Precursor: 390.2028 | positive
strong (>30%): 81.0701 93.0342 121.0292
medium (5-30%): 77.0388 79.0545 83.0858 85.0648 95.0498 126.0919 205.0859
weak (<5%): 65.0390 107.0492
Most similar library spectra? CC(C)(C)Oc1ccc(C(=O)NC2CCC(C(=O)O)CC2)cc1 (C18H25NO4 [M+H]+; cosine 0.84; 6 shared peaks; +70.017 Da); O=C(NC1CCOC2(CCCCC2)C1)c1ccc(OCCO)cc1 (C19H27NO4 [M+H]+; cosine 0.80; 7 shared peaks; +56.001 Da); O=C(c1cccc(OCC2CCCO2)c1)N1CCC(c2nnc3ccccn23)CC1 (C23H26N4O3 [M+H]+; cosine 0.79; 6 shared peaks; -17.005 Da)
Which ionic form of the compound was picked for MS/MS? [M+H]+
Candidate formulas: C20H27N3O5 (+1.2 ppm), C16H33ClFNO6 (-6.5 ppm), C16H23N9O3 (+8.1 ppm); 74 CHNOPSFCl formulas within 10 ppm
Which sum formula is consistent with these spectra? C20H27N3O5
Which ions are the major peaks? 205.0859 C12H13O3+, 126.0919 C7H12NO+, 121.0292 C7H5O2+, 95.0498 C6H7O+, 93.0342 C6H5O+, 85.0648 C5H9O+, 81.0701 C6H9+, 79.0545 C6H7+
Telltale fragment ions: 77.0388 = phenyl
Deduced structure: NC(=O)NC(=O)C1CCC(NC(=O)c2cccc(OCC3CCCO3)c2)CC1
Instrument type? Bruker timsTOF Pro 2
Energy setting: 60 eV
Collision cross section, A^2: 195.3
